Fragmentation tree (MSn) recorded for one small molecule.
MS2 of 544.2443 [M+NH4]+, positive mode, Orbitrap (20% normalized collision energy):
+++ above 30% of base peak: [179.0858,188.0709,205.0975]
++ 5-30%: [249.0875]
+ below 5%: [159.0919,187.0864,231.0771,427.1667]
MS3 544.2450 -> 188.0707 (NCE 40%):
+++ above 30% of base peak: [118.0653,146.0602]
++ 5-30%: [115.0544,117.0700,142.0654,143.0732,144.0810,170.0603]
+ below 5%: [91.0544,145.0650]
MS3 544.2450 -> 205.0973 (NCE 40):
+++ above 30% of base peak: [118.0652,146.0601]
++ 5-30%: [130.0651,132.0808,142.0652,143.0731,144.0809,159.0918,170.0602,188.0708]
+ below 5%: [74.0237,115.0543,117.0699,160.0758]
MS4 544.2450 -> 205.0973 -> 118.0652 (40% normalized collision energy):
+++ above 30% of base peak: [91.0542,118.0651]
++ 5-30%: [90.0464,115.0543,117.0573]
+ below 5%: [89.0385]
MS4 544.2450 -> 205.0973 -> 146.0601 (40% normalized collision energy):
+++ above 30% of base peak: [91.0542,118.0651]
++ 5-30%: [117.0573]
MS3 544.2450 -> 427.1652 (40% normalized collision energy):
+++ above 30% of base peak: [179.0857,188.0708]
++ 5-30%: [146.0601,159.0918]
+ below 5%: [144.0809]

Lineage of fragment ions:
C31H34N3O6+ -(C20H24N2O4)-> C11H10NO2+
C31H34N3O6+ -(C20H21NO4)-> C11H13N2O2+ -(C3H5NO2)-> C8H8N+
C31H34N3O6+ -(C20H21NO4)-> C11H13N2O2+ -(C2H5NO)-> C9H8NO+
C31H34N3O6+ -(C5H11NO2)-> C26H23N2O4+
Question: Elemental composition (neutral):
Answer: C31H30N2O6
Question: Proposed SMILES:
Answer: CC(C)(C)OC(=O)n1cc(CC(NC(=O)OCC2c3ccccc3-c3ccccc32)C(=O)O)c2ccccc21
Question: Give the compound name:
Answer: Fmoc-D-Trp(Boc)-OH
